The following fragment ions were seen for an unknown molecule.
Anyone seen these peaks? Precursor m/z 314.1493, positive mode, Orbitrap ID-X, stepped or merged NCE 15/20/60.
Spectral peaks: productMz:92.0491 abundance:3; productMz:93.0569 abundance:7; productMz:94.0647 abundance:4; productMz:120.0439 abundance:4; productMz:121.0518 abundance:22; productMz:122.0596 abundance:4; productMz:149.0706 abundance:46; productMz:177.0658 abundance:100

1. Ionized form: [M+H]+
2. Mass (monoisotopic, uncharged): 313.1426
3. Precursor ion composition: C17H20N3O3+
4. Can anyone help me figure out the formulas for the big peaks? 177.0658 C9H9N2O2+; 149.0706 C8H9N2O+; 121.0518 C7H7NO+; 94.0647 C6H8N+; 93.0569 C6H7N+
5. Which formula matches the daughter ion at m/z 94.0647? C6H8N+
6. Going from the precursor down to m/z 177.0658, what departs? C8H11NO
7. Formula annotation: C17H19N3O3
8. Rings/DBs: 10
9. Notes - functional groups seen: amide; methoxy; benzene ring
10. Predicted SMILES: COc1ccc(NC(=O)Cn2nc(C3CC3)ccc2=O)c(C)c1
